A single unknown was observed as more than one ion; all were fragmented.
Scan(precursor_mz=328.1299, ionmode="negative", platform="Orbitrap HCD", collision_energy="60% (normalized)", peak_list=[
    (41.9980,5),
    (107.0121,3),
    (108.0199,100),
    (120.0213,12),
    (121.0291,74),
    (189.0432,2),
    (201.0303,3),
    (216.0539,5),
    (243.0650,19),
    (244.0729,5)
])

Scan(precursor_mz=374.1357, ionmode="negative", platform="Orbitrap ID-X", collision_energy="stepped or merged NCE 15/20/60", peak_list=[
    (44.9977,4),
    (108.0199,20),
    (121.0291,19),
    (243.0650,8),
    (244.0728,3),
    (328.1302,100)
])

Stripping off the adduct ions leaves 329.1372 from 328.1299 as [M-H]-, 329.1375 from 374.1357 as [M+HCOO]-.
Which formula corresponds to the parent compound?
C17H19N3O4
Assign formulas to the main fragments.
from the [M+HCOO]- precursor, 328.1302 C17H18N3O4-; 121.0291 C7H5O2-; 108.0199 C4H2N3O-; 44.9977 CHO2-
Candidate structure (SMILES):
COC(=O)c1ccc(C(=O)Nc2cnn(C3CCOCC3)c2)cc1
